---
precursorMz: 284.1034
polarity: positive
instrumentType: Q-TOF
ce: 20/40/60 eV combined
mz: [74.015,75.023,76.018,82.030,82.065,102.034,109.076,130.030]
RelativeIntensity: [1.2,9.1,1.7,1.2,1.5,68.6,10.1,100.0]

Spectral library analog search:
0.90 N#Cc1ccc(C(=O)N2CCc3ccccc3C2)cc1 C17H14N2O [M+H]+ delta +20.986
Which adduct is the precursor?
[M+H]+
Formula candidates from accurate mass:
C15H13N3O3 (+1.5 ppm), C13H15F2N3S (+2.3 ppm), C10H14ClN7O (+4.5 ppm), C9H14N7O2P (+5.2 ppm); 30 CHNOPSFCl formulas within 10 ppm
Elemental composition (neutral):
C15H13N3O3
Exam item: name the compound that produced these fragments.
4-cyano-N-cyclopropyl-N-(2,5-dioxopyrrolidin-3-yl)benzamide
Annotated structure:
N#Cc1ccc(C(=O)N(C2CC2)C2CC(=O)NC2=O)cc1
